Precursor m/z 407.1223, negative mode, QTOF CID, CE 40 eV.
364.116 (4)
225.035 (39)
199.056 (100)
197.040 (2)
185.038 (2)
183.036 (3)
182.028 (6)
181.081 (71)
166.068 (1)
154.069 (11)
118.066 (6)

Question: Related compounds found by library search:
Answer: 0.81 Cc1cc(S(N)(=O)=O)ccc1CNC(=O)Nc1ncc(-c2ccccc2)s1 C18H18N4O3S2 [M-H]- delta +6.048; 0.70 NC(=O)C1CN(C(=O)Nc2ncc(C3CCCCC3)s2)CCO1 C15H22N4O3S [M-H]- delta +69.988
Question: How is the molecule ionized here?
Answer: [M-H]-
Question: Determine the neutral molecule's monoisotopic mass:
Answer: 408.1290
Question: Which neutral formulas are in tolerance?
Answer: C18H24N4O3S2 (+1.5 ppm), C13H24F3N2O7P (+5.5 ppm), C20H22F2N2O3S (-5.7 ppm); 192 CHNOPSFCl formulas within 10 ppm
Question: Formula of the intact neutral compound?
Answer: C18H24N4O3S2
Question: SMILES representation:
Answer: CCC1CCc2nc(NC(=O)NCc3ccc(S(N)(=O)=O)cc3C)sc2C1
